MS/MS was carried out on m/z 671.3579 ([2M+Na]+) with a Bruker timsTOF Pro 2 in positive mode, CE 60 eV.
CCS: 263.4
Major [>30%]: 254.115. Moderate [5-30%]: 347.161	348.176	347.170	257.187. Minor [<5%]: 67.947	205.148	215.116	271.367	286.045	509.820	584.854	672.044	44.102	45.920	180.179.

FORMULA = C20H24N2O2
FRAGMENTS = 254.115 C14H17NNaO2+, 215.116 C11H16N2NaO+
SMILES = CC(C(=O)N1CCC(O)(Cc2ccccn2)CC1)c1ccccc1
